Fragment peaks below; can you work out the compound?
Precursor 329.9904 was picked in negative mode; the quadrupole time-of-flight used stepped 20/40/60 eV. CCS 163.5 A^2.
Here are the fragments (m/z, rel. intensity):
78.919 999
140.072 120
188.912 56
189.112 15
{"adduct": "[M-H]-", "fragments": "188.912 C6H3BrCl-; 140.072 C7H10NO2-; 78.919 Br-", "formula": "C13H15BrClNO2", "name": "2-bromo-6-chloro-N-(2-cyclopropyl-2-hydroxypropyl)benzamide", "smiles": "CC(O)(CNC(=O)c1c(Cl)cccc1Br)C1CC1"}
